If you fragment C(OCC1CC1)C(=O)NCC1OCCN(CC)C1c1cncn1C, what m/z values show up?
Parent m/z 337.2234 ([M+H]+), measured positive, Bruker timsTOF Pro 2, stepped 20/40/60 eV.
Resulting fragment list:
83.0612 84
95.0616 31
96.0702 65
98.0611 112
109.0771 61
125.0719 189
126.0920 960
137.0718 39
150.1158 23
196.1452 125
208.1453 113
212.1040 130
241.1558 36
266.1508 668
292.1665 40
337.2238 999
Ion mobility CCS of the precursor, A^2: 184.5
